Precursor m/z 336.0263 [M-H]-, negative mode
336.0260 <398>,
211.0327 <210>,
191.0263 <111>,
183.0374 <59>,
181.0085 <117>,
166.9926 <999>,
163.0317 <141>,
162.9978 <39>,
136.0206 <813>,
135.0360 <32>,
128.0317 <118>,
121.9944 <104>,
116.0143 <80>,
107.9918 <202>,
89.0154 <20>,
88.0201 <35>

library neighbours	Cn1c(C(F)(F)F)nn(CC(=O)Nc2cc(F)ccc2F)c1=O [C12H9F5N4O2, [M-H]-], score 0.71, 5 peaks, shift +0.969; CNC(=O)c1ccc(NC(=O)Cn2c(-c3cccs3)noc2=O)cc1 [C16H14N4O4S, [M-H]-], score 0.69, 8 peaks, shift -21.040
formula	C14H9F2N3O3S
groups	amide; benzene ring; thiophene; aryl fluoride
smiles	O=C(Cn1c(-c2cccs2)noc1=O)Nc1ccc(F)cc1F
instrument	Bruker timsTOF Pro 2
collision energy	20/40/60 eV combined
ccs	168.4
